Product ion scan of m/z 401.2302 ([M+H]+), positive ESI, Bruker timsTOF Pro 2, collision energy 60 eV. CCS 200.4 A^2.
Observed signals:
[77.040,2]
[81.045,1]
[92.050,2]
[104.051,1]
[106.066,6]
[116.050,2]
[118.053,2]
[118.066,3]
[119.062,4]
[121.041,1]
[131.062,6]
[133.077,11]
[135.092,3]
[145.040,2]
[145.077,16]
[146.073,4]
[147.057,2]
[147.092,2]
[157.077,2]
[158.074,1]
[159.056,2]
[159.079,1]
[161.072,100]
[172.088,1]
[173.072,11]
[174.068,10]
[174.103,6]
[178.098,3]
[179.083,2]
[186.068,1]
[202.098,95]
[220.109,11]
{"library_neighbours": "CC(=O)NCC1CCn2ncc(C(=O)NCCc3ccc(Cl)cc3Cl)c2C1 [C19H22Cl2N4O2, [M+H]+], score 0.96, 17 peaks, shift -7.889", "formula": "C20H28N6O3", "fragments": "220.109 C11H14N3O2+; 202.098 C11H12N3O+; 174.068 C9H8N3O+; 173.072 C10H9N2O+; 161.072 C9H9N2O+; 145.077 C9H9N2+; 133.077 C8H9N2+; 106.066 C7H8N+", "smiles": "C1CC1c1noc(C(NC(=O)c2cnn3c2CC(CNC(C)=O)CC3)C(C)C)n1"}
